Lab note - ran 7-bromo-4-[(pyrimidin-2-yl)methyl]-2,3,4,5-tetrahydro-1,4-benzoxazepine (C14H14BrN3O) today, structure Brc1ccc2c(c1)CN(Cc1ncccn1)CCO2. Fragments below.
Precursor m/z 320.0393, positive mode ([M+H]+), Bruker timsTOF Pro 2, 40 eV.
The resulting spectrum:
80.038 5 C4H4N2+
81.045 19 C4H5N2+
93.045 15 C5H5N2+
94.053 35 C5H6N2+
107.061 20 C6H7N2+
108.056 9 C5H6N3+
108.069 10
109.076 13
119.061 36 C7H7N2+
120.057 35 C6H6N3+
134.072 13 C7H8N3+
136.087 100 C7H10N3+
